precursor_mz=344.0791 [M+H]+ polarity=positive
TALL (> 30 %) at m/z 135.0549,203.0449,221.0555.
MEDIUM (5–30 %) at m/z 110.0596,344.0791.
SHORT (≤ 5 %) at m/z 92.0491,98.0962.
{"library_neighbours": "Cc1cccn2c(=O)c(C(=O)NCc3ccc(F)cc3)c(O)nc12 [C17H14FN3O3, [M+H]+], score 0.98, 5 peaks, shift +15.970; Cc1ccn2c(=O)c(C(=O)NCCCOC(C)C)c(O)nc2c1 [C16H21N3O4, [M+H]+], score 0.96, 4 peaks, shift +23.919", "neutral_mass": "343.0724", "formula": "C17H14ClN3O3", "groups": "amide, benzene ring, pyridine, pyrimidine, aryl chloride", "smiles": "C(NC(=O)c1c(O)nc2cc(C)ccn2c1=O)c1ccccc1Cl", "instrument": "Orbitrap ID-X", "collision_energy": "NCE 20/30/60 merged"}
